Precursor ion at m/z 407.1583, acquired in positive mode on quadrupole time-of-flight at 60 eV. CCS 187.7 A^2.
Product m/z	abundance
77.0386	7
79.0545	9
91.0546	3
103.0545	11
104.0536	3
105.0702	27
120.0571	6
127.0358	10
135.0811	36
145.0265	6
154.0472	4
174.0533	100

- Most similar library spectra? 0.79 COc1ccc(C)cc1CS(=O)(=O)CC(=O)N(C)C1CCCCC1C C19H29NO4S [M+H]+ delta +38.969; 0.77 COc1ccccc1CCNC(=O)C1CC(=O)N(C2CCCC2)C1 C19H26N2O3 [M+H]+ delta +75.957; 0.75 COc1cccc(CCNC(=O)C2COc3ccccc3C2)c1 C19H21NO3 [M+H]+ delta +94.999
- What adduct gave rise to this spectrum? [M+H]+
- If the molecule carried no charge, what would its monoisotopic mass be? 406.1504
- Which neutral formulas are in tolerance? C21H21F3N2O3 (+1.5 ppm), C14H24FN6O5P (-4.8 ppm), C16H28ClN4O4P (-6.5 ppm), C17H26O11 (+8.6 ppm); 157 CHNOPSFCl formulas within 10 ppm
- What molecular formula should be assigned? C21H21F3N2O3
- Assign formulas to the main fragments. 174.0533 C8H7F3N+; 105.0702 C8H9+; 103.0545 C8H7+
- Which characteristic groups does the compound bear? amide; lactam; methoxy; benzene ring; trifluoromethyl
- SMILES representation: FC(F)(F)c1cccc(N2CC(C(=O)NCCc3ccc(OC)cc3)CC2=O)c1
